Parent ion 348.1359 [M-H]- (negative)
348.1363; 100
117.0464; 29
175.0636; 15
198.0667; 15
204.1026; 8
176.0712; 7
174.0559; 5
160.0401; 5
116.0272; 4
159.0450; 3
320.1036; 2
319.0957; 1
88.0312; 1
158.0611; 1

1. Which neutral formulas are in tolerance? C20H19N3O3 (+1.5 ppm), C17H20FN3O4 (-1.7 ppm), C14H24ClN3O5 (+7.8 ppm); 65 CHNOPSFCl formulas within 10 ppm
2. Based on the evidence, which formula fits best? C20H19N3O3
3. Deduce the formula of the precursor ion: C20H18N3O3-
4. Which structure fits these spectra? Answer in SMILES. CCOc1cccc2cc(C(C)NC(=O)c3n[nH]c4ccccc34)oc12
5. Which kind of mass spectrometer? Bruker timsTOF Pro 2
6. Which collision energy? 20/40/60 eV combined
7. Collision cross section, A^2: 187.4
